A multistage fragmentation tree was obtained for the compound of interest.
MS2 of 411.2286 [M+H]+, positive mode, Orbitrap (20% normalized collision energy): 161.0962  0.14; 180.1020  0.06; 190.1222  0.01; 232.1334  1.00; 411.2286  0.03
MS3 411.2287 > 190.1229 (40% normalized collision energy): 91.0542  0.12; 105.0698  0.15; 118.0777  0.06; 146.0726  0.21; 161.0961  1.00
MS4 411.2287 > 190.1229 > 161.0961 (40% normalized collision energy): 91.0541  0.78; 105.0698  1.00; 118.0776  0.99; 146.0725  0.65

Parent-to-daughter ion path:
C24H31N2O4+ -(C12H15NO3)-> C12H16NO+ -(CH3N)-> C11H13O+
What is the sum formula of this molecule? C24H30N2O4. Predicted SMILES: COC(=O)C(Cc1ccccc1)NC(=O)CCNC(=O)c1ccc(C(C)(C)C)cc1.
